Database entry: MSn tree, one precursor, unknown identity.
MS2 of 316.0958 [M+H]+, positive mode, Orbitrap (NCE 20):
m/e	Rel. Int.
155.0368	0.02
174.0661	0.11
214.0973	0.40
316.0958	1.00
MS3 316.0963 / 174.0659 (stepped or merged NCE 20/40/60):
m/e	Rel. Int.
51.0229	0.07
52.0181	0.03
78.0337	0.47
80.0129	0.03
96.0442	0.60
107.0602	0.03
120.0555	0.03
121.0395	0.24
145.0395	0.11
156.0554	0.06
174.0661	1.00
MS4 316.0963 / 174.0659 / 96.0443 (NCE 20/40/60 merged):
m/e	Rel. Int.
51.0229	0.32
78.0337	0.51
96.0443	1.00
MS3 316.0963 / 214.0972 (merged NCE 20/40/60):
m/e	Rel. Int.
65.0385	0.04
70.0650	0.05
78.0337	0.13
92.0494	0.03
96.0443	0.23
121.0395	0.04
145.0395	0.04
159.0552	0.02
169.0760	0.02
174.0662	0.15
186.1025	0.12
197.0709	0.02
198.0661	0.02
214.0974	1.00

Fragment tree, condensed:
C15H15ClN5O+, minus C6H7ClN2 gives C9H8N3O+
C15H15ClN5O+, minus C3H3ClN2 gives C12H12N3O+
1. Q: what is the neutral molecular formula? C15H14ClN5O
2. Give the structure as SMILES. O=c1cc(N2CC(Cn3cc(Cl)cn3)C2)nc2ccccn12
